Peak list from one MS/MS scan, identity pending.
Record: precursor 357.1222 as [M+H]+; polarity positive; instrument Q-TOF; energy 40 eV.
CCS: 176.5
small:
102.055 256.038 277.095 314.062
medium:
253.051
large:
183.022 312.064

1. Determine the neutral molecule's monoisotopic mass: 356.1139
2. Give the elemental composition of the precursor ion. C16H22ClN2O5+
3. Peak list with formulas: 312.064 C14H15ClNO5+; 256.038 C11H11ClNO4+; 183.022 C9H8ClO2+
4. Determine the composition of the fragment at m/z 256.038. C11H11ClNO4+
5. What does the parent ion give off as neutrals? C2H7N (dimethylamine or ethylamine) to 312.064
6. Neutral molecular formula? C16H21ClN2O5
7. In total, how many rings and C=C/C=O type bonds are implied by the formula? 7
8. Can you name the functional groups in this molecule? carboxylic acid; amide; tertiary amine; benzene ring; aryl chloride
9. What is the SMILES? CN(C)CCN(CC(=O)O)C(=O)Cc1cc(Cl)c2c(c1)OCCO2
